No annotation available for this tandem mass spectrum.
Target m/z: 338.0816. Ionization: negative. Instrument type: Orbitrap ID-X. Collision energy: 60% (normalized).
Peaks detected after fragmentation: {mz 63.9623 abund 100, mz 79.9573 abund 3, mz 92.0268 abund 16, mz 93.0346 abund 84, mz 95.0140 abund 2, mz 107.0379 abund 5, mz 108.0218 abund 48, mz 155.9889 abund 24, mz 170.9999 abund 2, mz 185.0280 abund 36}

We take [M-H]-, so the intact neutral weighs 338.0816 + 1.0073 = 339.0889 Da.
45 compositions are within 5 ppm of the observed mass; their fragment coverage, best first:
C14H17N3O5S 0.0 ppm, 100%
C9H18ClN7O3S +2.5 ppm, 100%
C11H18FN3O6S -3.4 ppm, 100%
C12H19F2N3O2S2 +0.6 ppm, 99%
Parsimony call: C14H17N3O5S (0.0 ppm, RDBE 8) beats C9H18ClN7O3S, which covers the fragments equally but needs more heteroatom kinds.
The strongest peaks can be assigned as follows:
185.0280 C8H9O3S-, loss of C6H7N3O2
155.9889 C6H4O3S-, loss of C8H12N3O2
107.0379 C6H5NO-, loss of C8H11N2O4S
93.0346 C6H5O-, loss of C8H11N3O4S
92.0268 C6H4O-, loss of C8H12N3O4S
63.9623 O2S-, loss of C14H16N3O3
Interpreted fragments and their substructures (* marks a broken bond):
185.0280 *S(=O)(=O)c1ccc(OCC)cc1
155.9889 *Oc1ccc(S(*)(=O)=O)cc1
93.0346 *Oc1ccc(*)cc1
92.0268 *Oc1ccc(*)cc1
Formula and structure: C14H17N3O5S; CCOc1ccc(S(=O)(=O)NC(C(=O)O)c2cnn(C)c2)cc1
